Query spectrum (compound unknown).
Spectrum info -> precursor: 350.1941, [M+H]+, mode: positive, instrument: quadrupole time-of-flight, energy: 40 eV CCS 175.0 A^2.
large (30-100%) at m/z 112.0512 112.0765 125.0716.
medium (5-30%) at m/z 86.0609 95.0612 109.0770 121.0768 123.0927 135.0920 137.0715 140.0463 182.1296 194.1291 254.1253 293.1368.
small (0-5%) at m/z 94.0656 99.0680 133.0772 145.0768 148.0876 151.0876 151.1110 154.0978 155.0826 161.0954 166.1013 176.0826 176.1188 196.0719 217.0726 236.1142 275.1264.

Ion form [M+H]+; neutral M computed as 350.1941 - 1.0073 = 349.1868.
Exam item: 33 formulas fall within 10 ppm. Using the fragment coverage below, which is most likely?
C12H24FN7O4 -1.6 ppm, 90%
C15H23N7O3 +1.7 ppm, 100%
C13H22F3N7O +8.7 ppm, 98%
C15H28FN3O3S +9.4 ppm, 95%
C20H23N5O -9.8 ppm, 90%
Fragment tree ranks C15H23N7O3 first (+1.7 ppm, RDBE 8).
Fragment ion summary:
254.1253 C10H16N5O3+, loss of C5H8N2
194.1291 C10H16N3O+, loss of C5H8N4O2
140.0463 C5H6N3O2+, loss of C10H18N4O
137.0715 C7H9N2O+, loss of C8H15N5O2
135.0920 C8H11N2+, loss of C7H13N5O3
125.0716 C6H9N2O+, loss of C9H15N5O2
112.0765 C6H10NO+, loss of C9H14N6O2
112.0512 C4H6N3O+, loss of C11H18N4O2
109.0770 C6H9N2+, loss of C9H15N5O3
Output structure n1(C)cnn(CC(=O)NCC2OCCN(C)C2c2ccnn2C)c1=O, formula C15H23N7O3.
